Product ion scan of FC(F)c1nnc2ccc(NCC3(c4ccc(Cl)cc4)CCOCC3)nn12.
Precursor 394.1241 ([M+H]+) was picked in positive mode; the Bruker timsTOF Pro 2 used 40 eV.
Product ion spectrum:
peak 125.016 0.124
peak 151.043 0.055
peak 166.054 0.066
peak 171.049 1.000 [C6H5F2N4+]
peak 186.059 0.532 [C6H6F2N5+]
peak 198.059 0.084 [C7H6F2N5+]
peak 199.067 0.277
peak 394.125 0.919 [C18H19ClF2N5O+]
